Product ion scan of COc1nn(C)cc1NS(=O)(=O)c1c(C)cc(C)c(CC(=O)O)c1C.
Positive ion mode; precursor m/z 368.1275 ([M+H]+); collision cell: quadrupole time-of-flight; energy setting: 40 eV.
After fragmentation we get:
LOW ABUNDANCE (<5%): 131.086 [C10H11+] / 135.081 [C9H11O+] / 111.043 / 70.053 [C3H6N2+] / 96.055 [C4H6N3+] / 121.101 [C9H13+] / 158.098
LESS ABUNDANT (5-30%): 86.048 / 109.064 / 112.052 [C4H6N3O+] / 94.040 [C4H4N3+] / 159.082 [C11H11O+] / 149.097 [C10H13O+]
ABUNDANT (>30%): 126.067 [C5H8N3O+] / 95.025 [C4H3N2O+]
